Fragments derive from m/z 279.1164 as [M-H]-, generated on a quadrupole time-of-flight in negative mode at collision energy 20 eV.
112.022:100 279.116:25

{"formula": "C14H20N2O2S", "precursor_ion": "C14H19N2O2S-", "fragments": "112.022 C5H6NS-", "rdbe": "6", "smiles": "Cc1cscc1NC(=O)NC1(C2CCCCO2)CC1"}
